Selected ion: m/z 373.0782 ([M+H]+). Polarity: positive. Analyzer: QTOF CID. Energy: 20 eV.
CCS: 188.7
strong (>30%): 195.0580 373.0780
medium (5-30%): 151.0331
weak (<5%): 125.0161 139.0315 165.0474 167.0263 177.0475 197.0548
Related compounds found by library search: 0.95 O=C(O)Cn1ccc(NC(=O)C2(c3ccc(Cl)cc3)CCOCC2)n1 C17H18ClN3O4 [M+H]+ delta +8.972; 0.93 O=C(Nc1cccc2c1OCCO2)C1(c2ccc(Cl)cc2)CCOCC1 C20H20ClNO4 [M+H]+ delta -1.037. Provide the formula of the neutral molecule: C19H17ClN2O2S. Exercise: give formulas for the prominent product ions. 151.0331 C7H7N2S+. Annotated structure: C1COCCC1(C(=O)Nc1nc2ccccc2s1)c1ccc(Cl)cc1.
